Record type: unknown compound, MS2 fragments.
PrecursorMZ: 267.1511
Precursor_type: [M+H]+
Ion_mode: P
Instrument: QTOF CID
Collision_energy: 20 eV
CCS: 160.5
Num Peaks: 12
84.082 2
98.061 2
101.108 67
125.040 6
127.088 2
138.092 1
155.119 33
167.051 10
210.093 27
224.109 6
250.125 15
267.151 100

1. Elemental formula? C14H19FN2O2
2. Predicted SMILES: CC1CN(C(=O)CCOc2ccc(F)cc2)CCN1
